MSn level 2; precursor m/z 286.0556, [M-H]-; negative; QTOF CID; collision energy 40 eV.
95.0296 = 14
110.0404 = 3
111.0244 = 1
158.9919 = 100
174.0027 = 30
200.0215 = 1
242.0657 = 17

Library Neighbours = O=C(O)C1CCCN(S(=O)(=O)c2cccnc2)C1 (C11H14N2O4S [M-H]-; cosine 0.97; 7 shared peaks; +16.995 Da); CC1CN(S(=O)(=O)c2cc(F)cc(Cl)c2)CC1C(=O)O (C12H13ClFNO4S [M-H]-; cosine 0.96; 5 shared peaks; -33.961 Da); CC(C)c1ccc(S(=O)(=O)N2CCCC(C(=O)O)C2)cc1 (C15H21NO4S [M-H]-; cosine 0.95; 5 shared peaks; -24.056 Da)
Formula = C12H14FNO4S
Fragments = 242.0657 C11H13FNO2S-; 174.0027 C6H5FNO2S-; 158.9919 C6H4FO2S-
Rdbe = 6
Smiles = O=C(O)C1CCCN(S(=O)(=O)c2ccc(F)cc2)C1
